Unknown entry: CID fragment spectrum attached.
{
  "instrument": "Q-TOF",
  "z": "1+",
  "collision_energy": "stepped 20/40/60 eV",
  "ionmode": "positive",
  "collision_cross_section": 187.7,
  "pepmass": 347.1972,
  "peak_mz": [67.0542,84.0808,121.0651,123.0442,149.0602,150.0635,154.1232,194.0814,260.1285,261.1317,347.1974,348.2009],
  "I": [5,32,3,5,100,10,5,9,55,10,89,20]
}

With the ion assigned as [M+H]+, the free molecule has mass 347.1972 - 1.0073 = 346.1899.
How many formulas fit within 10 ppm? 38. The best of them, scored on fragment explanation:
C19H26N2O4 +1.9 ppm, 84%
C13H27N6O3P +4.9 ppm, 84%
C12H23FN8O3 +6.4 ppm, 84%
C15H22N8O2 +9.7 ppm, 59%
Tie-break: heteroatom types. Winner C19H26N2O4 (+1.9 ppm, RDBE 8); runner-up C13H27N6O3P needs more element kinds.
Observed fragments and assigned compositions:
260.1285 C15H18NO3+, loss of C4H9NO
194.0814 C10H12NO3+, loss of C9H15NO
154.1232 C9H16NO+, loss of C10H11NO3
149.0602 C9H9O2+, loss of C10H18N2O2
123.0442 C7H7O2+, loss of C12H20N2O2
84.0808 C5H10N+, loss of C14H17NO4
67.0542 C5H7+, loss of C14H20N2O4
Annotation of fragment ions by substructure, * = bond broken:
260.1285 *C1CCCC1NC(=O)Cc1ccc2c(c1)OCCO2
194.0814 *NC(=O)Cc1ccc2c(c1)OCCO2
154.1232 *C1CCCC1N1CCC(O)C1
149.0602 *Cc1ccc2c(c1)OCCO2
Structure: O=C(Cc1ccc2c(c1)OCCO2)NC1CCCC1N1CCC(O)C1 (C19H26N2O4).
